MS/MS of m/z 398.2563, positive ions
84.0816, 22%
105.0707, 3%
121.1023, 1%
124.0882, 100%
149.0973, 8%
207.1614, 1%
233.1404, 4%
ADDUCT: [M+H]+
NEUTRAL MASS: 397.2478
FORMULA: C22H31N5O2
PRECURSOR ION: C22H32N5O2+
FRAGMENTS: 233.1404 C12H17N4O+; 149.0973 C10H13O+; 124.0882 C6H10N3+; 105.0707 C8H9+; 84.0816 C5H10N+
SMILES: CCOc1cc(C)ccc1CNC(=O)N1CCCCC1c1nnc2n1CCCC2
INSTRUMENT: Bruker timsTOF Pro 2
COLLISION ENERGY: 40 eV
